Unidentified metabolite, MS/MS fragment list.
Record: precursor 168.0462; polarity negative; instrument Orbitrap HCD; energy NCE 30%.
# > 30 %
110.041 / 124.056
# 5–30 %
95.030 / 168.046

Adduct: [M-H]-
Formula: C8H8FNO2
Smiles: CNc1ccc(F)cc1C(=O)O
Name: 5-fluoro-2-(methylamino)benzoic acid
